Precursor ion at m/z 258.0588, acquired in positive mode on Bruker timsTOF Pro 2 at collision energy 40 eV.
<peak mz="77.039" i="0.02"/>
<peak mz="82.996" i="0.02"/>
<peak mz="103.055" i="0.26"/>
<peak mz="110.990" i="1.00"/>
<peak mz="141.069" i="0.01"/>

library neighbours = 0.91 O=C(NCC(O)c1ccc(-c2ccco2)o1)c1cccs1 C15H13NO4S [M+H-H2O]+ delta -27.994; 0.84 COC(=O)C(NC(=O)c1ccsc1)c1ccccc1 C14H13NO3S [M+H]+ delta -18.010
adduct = [M+H-H2O]+
neutral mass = 275.0616
candidate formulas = C14H13NO3S (+1.7 ppm), C12H10FN5S (-7.3 ppm), C13H16Cl2FN (-8.3 ppm), C6H12ClF2N5O3 (+8.8 ppm), C7H13F3N3O3P (-9.4 ppm); 33 CHNOPSFCl formulas within 10 ppm
formula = C14H13NO3S
diagnostic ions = 77.039 = phenyl
smiles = O=C(NCC(C(=O)O)c1ccccc1)c1cccs1
